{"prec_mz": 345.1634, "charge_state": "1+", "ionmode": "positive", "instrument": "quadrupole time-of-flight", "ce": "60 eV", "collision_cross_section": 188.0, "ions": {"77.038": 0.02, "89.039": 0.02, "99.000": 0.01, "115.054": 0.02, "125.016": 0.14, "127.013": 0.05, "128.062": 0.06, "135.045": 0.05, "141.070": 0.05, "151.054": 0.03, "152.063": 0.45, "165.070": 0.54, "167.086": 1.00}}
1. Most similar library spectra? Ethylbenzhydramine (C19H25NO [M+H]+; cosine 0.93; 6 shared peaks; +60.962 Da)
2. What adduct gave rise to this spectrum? [M+H]+
3. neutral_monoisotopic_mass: 344.1558
4. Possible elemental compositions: C19H24N2O2S (+0.8 ppm), C12H21FN8OS (+5.3 ppm), C11H21ClN10O (-7.9 ppm), C15H25F4O2P (+9.6 ppm); 63 CHNOPSFCl formulas within 10 ppm
5. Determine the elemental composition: C19H24N2O2S
6. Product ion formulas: 167.086 C13H11+, 165.070 C13H9+, 152.063 C12H8+
7. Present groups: tertiary amine, sulfonamide, benzene ring, piperidine
8. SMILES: CS(=O)(=O)NC1CCN(Cc2ccc(-c3ccccc3)cc2)CC1
